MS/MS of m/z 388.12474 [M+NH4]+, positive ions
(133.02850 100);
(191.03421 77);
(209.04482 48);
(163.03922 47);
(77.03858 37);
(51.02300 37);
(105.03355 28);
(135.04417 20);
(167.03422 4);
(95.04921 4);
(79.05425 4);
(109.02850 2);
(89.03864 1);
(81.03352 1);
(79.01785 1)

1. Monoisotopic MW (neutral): 370.0900
2. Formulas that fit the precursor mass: C13H10F4N8O (-1.2 ppm), C16H18O10 (+2.5 ppm), C8H22ClF2N6O2PS (-2.7 ppm), C14H20F2O7S (+3.1 ppm); 72 CHNOPSFCl formulas within 5 ppm
3. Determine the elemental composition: C16H18O10
4. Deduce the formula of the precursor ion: C16H22NO10+
5. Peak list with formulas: 209.04482 C10H9O5+, 191.03421 C10H7O4+, 163.03922 C9H7O3+, 133.02850 C8H5O2+, 77.03858 C6H5+
6. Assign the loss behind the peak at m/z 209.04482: C6H13NO5
7. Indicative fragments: 163.03922 = caffeoyl acylium, 77.03858 = phenyl
8. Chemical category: Carbohydrates and carbohydrate conjugates
9. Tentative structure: O=C(O)C=Cc1cc2c(cc1OC1OC(CO)C(O)C(O)C1O)OCO2
10. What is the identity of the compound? Thyrsifloside
11. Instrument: Orbitrap ID-X, MSn scans merged into one pseudo-MS2
12. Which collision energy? merged NCE 15/20/40/60
